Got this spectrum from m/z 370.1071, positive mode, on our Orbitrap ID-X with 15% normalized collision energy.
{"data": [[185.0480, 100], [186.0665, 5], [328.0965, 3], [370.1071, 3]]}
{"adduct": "[M+H]+", "formula": "C18H16ClN5O2", "fragments": "186.0665 C10H8N3O+; 185.0480 C8H10ClN2O+", "smiles": "CC(=O)Nc1cc(NC(=O)Cc2cnn(-c3ccccc3)n2)ccc1Cl"}
